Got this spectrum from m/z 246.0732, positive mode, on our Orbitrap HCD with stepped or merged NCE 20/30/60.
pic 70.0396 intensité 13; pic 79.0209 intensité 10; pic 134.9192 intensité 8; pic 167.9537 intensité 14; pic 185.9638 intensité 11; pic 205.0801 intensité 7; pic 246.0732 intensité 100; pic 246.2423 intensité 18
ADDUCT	[M+Na]+
NEUTRAL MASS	223.0845
FORMULA	C11H13NO4
PRECURSOR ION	C11H13NNaO4+
